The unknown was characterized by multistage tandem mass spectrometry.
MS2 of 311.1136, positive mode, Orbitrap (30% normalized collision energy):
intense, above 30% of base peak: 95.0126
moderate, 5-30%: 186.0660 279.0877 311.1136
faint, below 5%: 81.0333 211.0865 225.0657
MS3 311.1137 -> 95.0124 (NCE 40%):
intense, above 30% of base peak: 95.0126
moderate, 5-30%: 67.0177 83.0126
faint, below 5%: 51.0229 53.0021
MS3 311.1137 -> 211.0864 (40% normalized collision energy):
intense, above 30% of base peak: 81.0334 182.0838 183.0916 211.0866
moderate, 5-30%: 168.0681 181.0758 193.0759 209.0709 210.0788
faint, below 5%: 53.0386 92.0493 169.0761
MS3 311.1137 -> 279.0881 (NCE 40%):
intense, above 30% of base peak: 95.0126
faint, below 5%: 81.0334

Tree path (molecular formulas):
C16H15N4O3+ -(CH4O)-> C15H11N4O2+
- How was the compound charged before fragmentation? [M+H]+
- Neutral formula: C16H14N4O3
- Inferred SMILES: COCc1nc2ccccc2n1Cc1noc(-c2ccco2)n1
